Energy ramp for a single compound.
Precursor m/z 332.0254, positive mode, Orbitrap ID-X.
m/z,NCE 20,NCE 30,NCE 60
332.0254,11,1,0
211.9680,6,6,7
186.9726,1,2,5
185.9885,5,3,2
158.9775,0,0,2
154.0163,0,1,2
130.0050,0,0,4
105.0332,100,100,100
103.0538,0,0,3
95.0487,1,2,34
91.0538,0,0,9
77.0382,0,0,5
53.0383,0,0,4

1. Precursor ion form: [M+H]+
2. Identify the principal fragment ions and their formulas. 105.0332 C7H5O+
3. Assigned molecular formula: C15H10ClN3O2S
4. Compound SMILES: O=C(CSc1nc(=O)n2cc(Cl)ccc2n1)c1ccccc1
